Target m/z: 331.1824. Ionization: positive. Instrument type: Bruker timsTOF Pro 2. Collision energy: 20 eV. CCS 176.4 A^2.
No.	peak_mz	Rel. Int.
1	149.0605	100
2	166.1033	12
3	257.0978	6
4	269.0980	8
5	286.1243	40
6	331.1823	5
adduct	[M+H]+
candidate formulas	C10H26N4O8 (+0.2 ppm), C19H23FN2O2 (+2.3 ppm), C15H29ClF2O3 (-6.7 ppm), C12H20F2N8O (+7.0 ppm); 40 CHNOPSFCl formulas within 10 ppm
formula	C19H23FN2O2
fragments	286.1243 C17H17FNO2+, 166.1033 C10H13FN+, 149.0605 C9H9O2+
smiles	CN(C)C(CNCc1ccc2c(c1)OCCO2)c1cccc(F)c1
name	[(2,3-dihydro-1,4-benzodioxin-6-yl)methyl][2-(dimethylamino)-2-(3-fluorophenyl)ethyl]amine
